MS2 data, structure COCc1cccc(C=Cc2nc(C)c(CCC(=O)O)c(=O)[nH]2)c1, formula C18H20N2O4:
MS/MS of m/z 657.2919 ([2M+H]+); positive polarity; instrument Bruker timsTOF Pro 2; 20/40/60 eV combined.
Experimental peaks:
strong (>30%): 329.1499 [C18H21N2O4+]
medium (5-30%): 311.1396 [C18H19N2O3+]
weak (<5%): 283.1426 [C17H19N2O2+] 279.1108 [C17H15N2O2+] 237.1007 [C15H13N2O+]
CCS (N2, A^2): 235.2
